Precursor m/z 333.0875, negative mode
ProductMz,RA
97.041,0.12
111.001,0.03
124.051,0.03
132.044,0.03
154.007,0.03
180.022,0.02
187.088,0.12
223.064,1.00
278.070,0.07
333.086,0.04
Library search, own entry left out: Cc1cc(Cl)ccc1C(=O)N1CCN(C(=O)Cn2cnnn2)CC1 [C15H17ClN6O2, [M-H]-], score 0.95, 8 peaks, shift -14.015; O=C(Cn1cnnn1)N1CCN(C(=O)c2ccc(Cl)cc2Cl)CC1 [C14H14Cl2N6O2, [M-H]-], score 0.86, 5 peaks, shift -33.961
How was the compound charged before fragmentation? [M-H]-
Composition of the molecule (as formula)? C14H15ClN6O2
Please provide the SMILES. O=C(Cn1cnnn1)N1CCN(C(=O)c2cccc(Cl)c2)CC1
Which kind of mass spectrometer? Bruker timsTOF Pro 2
Which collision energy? 20/40/60 eV combined
CCS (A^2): 186.1
